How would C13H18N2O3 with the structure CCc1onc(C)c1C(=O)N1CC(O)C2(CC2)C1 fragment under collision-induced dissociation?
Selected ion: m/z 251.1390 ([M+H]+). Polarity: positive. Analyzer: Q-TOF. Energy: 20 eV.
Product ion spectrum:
82.0296:7[C4H4NO+] 96.0816:2[C6H10N+] 138.0558:100[C7H8NO2+] 233.1299:26[C13H17N2O2+] 251.1407:6[C13H19N2O3+]
Ion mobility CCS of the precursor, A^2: 157.0
